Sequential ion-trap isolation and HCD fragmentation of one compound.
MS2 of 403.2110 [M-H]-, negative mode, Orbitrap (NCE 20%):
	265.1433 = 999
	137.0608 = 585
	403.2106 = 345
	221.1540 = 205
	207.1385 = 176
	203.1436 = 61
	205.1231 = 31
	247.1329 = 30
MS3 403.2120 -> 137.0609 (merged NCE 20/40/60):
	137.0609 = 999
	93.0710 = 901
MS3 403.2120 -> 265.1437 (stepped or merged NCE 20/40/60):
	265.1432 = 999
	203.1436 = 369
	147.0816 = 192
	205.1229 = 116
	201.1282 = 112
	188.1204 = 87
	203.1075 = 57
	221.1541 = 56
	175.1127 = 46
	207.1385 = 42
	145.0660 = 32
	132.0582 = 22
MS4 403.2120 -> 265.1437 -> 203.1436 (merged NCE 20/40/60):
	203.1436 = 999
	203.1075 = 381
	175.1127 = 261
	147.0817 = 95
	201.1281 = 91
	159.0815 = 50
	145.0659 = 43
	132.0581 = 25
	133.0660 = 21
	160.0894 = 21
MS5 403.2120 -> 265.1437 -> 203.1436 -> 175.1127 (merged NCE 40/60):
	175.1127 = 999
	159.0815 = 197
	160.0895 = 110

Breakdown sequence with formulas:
C23H31O6- -(C15H22O4)-> C8H9O2-
C23H31O6- -(C8H10O2)-> C15H21O4- -(CH2O3)-> C14H19O- -(C2H4)-> C12H15O-
- Determine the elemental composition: C23H32O6
- What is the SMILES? CC=CC=CC=CC(=O)OC1C=C(CO)C(O)(C(=O)O)C2(C)CCCC(C)(C)C12
- Name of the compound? Ustusoic acid A
